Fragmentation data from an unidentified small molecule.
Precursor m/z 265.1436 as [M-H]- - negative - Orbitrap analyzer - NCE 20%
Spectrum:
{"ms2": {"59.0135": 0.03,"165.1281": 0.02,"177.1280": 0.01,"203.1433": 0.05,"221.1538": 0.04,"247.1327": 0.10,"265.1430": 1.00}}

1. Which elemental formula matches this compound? C15H22O4
2. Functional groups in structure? carboxylic acid, ketone, alcohol
3. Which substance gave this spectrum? Cyperanic acid
4. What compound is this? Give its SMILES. O=C(O)C(=C)C1CCC2(C)CCC(O)C2(C(C)=O)C1
